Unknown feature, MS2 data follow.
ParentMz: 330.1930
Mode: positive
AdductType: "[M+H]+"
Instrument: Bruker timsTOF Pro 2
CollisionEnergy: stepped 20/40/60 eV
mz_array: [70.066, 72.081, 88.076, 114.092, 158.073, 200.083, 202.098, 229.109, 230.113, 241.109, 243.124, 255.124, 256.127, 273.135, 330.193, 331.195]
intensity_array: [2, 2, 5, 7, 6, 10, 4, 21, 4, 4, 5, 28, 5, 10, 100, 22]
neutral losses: C4H9NO (morpholine) to 243.124
formula: C17H23N5O2
name: 5,6-dimethyl-2-(6-{[(4-methylmorpholin-2-yl)methyl]amino}pyridin-3-yl)-3,4-dihydropyrimidin-4-one
smiles: Cc1nc(-c2ccc(NCC3CN(C)CCO3)nc2)[nH]c(=O)c1C
